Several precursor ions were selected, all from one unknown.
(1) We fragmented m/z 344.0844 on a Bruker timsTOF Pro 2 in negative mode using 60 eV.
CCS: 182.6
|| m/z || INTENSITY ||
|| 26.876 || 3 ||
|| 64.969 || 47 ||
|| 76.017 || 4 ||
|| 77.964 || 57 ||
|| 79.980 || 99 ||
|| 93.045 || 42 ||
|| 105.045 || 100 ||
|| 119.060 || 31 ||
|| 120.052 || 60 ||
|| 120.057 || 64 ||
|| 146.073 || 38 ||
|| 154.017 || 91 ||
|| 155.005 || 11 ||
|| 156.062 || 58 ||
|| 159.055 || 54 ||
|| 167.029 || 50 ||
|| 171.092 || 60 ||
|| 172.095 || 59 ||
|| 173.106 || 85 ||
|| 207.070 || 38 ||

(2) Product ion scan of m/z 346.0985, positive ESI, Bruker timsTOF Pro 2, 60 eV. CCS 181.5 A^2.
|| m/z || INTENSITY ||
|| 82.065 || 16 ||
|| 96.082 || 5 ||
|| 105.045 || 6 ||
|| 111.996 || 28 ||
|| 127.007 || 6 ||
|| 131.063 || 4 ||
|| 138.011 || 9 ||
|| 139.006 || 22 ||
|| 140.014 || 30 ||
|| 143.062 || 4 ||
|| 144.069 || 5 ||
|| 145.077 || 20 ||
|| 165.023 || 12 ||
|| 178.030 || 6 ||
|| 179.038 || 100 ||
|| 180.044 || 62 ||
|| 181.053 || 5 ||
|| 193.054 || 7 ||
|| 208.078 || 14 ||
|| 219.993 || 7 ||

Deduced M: 345.0917 from 344.0844 as [M-H]-; 345.0912 from 346.0985 as [M+H]+.
formula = C14H20ClN3O3S
fragments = from the [M+H]+ precursor, 165.023 C8H6ClN2+; 139.006 C6H4ClN2+; 138.011 C7H5ClN+; 111.996 C5H3ClN+; 82.065 C5H8N+
smiles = O=S(=O)(c1cnc(NCCCO)c(Cl)c1)N1CCCC2CC21
